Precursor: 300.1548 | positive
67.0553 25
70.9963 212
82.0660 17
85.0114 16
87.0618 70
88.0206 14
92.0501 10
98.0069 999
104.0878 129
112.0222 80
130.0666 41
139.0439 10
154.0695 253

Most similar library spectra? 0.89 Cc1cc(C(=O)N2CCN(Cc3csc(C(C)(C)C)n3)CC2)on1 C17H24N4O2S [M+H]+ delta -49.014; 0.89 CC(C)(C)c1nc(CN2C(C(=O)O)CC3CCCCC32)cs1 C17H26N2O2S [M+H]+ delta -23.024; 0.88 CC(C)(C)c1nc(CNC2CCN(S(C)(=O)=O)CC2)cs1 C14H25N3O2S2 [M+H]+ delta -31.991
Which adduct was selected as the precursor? [M+H]+
So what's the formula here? C14H22FN3OS
Assigned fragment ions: 130.0666 C6H9FNO+, 104.0878 C5H11FN+, 87.0618 C5H8F+
Output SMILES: CC(C)(C)c1nc(CNC(=O)N2CCCC2CF)cs1
Instrument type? Bruker timsTOF Pro 2
Which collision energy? 60 eV
CCS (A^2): 169.3
